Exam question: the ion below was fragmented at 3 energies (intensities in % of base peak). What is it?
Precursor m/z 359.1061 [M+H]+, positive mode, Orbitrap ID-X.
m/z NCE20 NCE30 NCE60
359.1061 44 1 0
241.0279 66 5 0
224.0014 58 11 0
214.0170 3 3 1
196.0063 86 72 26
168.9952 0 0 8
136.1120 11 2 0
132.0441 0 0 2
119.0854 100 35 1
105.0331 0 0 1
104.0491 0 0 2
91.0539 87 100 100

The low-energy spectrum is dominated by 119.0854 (C9H11+), the high-energy spectrum by 91.0539 (C7H7+).
- Annotate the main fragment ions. 241.0279 C9H9N2O4S+; 224.0014 C9H6NO4S+; 196.0063 C8H6NO3S+; 136.1120 C9H14N+; 119.0854 C9H11+; 91.0539 C7H7+
- What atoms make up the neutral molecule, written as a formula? C18H18N2O4S
- Deduced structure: CC(Cc1ccccc1)NC(=O)CN1C(=O)c2ccccc2S1(=O)=O
